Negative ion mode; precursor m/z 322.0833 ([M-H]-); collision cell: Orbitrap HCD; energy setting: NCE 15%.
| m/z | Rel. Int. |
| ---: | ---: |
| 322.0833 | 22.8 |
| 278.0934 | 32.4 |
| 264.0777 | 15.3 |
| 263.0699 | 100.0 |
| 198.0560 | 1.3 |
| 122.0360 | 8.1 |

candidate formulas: C17H13N3O4 (-0.1 ppm), C13H17F3NO3P (+2.4 ppm), C12H14ClN7O2 (+2.6 ppm), C14H14FN3O5 (-3.6 ppm), C11H22N3O2PS2 (+4.6 ppm); 31 CHNOPSFCl formulas within 5 ppm
formula: C17H13N3O4
fragments: 278.0934 C16H12N3O2-; 264.0777 C15H10N3O2-; 122.0360 C5H4N3O-
smiles: O=C(O)COc1ccc(NC(=O)c2ccnnc2)c2ccccc12
